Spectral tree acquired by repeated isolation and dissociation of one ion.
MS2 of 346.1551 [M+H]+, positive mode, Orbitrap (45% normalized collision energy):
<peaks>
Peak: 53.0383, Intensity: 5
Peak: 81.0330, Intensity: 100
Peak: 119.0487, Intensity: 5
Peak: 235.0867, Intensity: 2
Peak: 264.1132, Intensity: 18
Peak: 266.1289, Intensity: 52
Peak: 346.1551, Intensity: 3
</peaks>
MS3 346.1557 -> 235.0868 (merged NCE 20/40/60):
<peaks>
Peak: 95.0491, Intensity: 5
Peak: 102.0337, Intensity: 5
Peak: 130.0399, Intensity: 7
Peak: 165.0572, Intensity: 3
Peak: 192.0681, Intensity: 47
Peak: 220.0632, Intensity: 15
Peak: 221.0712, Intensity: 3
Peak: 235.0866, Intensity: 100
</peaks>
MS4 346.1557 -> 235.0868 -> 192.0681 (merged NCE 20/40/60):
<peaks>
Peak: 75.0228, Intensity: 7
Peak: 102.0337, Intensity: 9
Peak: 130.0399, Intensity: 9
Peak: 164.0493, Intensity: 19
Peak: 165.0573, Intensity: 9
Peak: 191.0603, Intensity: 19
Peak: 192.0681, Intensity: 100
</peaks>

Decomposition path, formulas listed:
C21H20N3O2+ -(C6H9NO)-> C15H11N2O+ -(C2H3O)-> C13H8N2+
formula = C21H19N3O2
smiles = COc1ccc(-c2nc(N(C)Cc3ccco3)c3ccccc3n2)cc1
name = N-[(FURAN-2-YL)METHYL]-2-(4-METHOXYPHENYL)-N-METHYLQUINAZOLIN-4-AMINE
